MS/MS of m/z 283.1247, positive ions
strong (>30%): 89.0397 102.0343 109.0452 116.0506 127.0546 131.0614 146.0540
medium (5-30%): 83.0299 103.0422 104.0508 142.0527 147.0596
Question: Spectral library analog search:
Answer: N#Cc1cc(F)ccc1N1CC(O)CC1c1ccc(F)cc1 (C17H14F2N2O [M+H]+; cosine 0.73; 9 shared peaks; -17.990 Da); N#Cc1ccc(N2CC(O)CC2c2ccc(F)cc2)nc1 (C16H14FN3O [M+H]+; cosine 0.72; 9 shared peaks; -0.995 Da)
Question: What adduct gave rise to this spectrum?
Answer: [M+H]+
Question: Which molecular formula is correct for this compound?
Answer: C17H15FN2O
Question: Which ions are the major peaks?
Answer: 146.0540 C10H7F+; 142.0527 C9H6N2+; 127.0546 C10H7+; 109.0452 C7H6F+; 102.0343 C7H4N+
Question: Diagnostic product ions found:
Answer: 109.0452 = fluorobenzyl
Question: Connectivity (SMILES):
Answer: N#Cc1ccc(N2CC(O)CC2c2ccc(F)cc2)cc1
Question: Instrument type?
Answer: Bruker timsTOF Pro 2
Question: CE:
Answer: 60 eV
Question: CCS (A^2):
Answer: 168.0
